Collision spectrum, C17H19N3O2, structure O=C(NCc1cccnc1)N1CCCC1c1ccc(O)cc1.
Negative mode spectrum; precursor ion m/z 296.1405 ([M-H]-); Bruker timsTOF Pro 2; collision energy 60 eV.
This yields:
strong (>30%): 93.035 [C6H5O-] 131.050 [C9H7O-] 132.055 [C7H6N3-]
medium (5-30%): 77.040 [C6H5-] 106.042 119.047 [C8H7O-] 133.067 133.075 [C8H9N2-] 143.051 145.066 162.090 [C10H12NO-]
weak (<5%): 162.053 [C9H8NO2-]
